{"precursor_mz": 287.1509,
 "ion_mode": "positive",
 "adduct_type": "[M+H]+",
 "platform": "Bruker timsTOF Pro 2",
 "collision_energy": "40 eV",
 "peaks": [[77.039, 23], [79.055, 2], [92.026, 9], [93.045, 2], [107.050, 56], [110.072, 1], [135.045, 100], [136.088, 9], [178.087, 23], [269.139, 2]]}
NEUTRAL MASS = 286.1430
PRECURSOR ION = C15H19N4O2+
FRAGMENTS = 178.087 C10H12NO2+; 136.088 C7H10N3+; 135.045 C8H7O2+; 107.050 C7H7O+; 77.039 C6H5+
DIAGNOSTIC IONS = 135.045 = methylenedioxybenzyl or methoxybenzoyl; 77.039 = phenyl
FORMULA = C15H18N4O2
RDBE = 9
GROUPS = amide; methoxy; benzene ring
SMILES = n1cc(C)nc(NCCNC(=O)c2cccc(OC)c2)c1
